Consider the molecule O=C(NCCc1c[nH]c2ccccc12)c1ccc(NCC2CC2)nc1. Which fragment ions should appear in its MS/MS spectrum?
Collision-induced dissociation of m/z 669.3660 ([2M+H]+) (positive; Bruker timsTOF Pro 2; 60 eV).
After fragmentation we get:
> 30 % at m/z 121.0402, 175.0871, 335.1868.
5–30 % at m/z 144.0819, 204.1157.
≤ 5 % at m/z 133.0402, 149.1082, 156.0800, 198.1302.
Collision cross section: 258.1
